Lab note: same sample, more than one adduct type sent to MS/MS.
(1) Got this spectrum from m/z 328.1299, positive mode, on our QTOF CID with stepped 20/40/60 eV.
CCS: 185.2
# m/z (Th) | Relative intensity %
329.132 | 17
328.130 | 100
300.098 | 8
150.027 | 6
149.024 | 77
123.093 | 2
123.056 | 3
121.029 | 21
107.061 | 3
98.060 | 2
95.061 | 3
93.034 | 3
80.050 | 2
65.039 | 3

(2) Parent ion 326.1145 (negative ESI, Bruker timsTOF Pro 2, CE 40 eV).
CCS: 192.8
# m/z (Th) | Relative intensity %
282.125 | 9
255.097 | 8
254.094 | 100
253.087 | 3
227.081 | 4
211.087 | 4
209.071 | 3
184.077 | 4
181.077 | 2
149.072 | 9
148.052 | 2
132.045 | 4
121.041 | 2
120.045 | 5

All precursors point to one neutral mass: 327.1226 from 328.1299 as [M+H]+; 327.1218 from 326.1145 as [M-H]-.
FORMULA	C17H17N3O4
FRAGMENTS	from the [M+H]+ precursor, 300.098 C15H14N3O4+; 149.024 C8H5O3+; 121.029 C7H5O2+; 93.034 C6H5O+
SMILES	CCn1cnc2c(c1=O)CCN(C(=O)c1ccc(C(=O)O)cc1)C2
NAME	4-{3-ethyl-4-oxo-3H,4H,5H,6H,7H,8H-pyrido[3,4-d]pyrimidine-7-carbonyl}benzoic acid
